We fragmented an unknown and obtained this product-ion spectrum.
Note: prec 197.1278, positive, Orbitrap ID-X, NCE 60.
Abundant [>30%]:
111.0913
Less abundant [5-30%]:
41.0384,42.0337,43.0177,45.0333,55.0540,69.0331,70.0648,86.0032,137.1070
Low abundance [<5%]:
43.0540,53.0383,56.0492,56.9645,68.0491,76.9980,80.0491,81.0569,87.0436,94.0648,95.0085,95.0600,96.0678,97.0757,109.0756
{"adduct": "[M+H]+", "neutral_losses": "C2H4O2 (acetic acid) to 137.1070", "formula": "C10H16N2O2", "smiles": "c1(C)c(C)c(C)nn1C(C)CC(=O)O"}
